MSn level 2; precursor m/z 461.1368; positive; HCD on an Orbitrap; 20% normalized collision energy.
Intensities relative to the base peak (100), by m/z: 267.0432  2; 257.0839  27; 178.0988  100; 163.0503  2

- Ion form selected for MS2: [M+H]+
- Monoisotopic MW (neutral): 460.1304
- Formula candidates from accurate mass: C14H29Cl2F3N4O3S (+1.2 ppm), C14H20N8O10 (-1.6 ppm), C22H24N2O7S (-2.0 ppm), C20H24ClF3N4OS (-3.5 ppm); 170 CHNOPSFCl formulas within 5 ppm
- From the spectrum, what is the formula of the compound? C22H24N2O7S
- Formula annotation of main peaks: 257.0839 C12H17O4S+; 178.0988 C11H14O2+
- Any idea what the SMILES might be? CCOc1cc(C(CS(C)(=O)=O)N2C(=O)c3cccc(NC(C)=O)c3C2=O)ccc1OC
- Proper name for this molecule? Apremilast
